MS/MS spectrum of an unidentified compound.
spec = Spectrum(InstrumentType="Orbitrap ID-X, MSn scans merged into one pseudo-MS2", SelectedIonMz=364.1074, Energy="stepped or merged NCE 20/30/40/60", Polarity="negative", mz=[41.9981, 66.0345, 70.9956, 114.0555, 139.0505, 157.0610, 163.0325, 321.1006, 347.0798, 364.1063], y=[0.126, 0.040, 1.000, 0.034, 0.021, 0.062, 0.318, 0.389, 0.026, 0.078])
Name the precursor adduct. [M-H]-
Empirical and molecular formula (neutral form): C15H19N5O4S
Which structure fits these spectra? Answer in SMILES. Cc1nc(-n2cccc2)sc1C(=O)NC(CCCNC(N)=O)C(=O)O
Title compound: EiM08-09953
